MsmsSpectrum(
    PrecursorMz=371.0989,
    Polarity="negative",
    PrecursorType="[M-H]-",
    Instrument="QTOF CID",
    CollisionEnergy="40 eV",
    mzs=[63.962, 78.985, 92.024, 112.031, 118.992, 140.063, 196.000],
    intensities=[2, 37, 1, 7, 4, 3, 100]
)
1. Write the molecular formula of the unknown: C15H18F2N4O3S
2. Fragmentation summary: 196.000 C4H4F2N3O2S-; 78.985 CH3O2S-
3. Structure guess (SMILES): N(C(=O)C(C)n1nc(C(F)F)c(S(C)(=O)=O)n1)c1ccc(C)cc1C
